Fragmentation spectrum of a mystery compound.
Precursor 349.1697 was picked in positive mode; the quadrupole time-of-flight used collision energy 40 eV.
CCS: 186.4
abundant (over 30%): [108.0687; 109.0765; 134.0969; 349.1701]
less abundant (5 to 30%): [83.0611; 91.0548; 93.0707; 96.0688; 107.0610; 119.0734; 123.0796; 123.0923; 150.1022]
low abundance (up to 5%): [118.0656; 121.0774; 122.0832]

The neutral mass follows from [M+H]+ as 349.1697 - 1.0073 = 348.1624 Da.
Even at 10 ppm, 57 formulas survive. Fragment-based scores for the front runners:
C15H18F2N8 +0.5 ppm, 100%
C10H24N10S2 -0.7 ppm, 100%
C17H24N4O2S +1.2 ppm, 100%
C12H19F3N8O -2.8 ppm, 100%
C12H25ClN8S +3.7 ppm, 100%
Although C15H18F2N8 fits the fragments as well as C17H24N4O2S does, the formula is C17H24N4O2S (+1.2 ppm, RDBE 8).
Here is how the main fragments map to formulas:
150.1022 C8H12N3+, loss of C9H13NO2S
134.0969 C9H12N+, loss of C8H13N3O2S
109.0765 C6H9N2+, loss of C11H16N2O2S
108.0687 C6H8N2+, loss of C11H17N2O2S
83.0611 C4H7N2+, loss of C13H18N2O2S
ID: Cc1ccc(S(=O)(=O)N2CCC(c3nccn3C)C2)cc1N(C)C  FORMULA: C17H24N4O2S
